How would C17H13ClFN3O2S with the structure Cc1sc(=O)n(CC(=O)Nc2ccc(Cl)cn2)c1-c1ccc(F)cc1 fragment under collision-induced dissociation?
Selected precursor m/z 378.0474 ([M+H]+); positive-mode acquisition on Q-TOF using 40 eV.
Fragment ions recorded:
tall, > 30 %: 194.0439 [C10H9FNS+]. medium, 5–30 %: 222.0386 [C11H9FNOS+] / 167.0329. short, ≤ 5 %: 162.0719 / 129.0215 [C5H6ClN2+] / 133.0451.
Ion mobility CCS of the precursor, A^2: 187.2
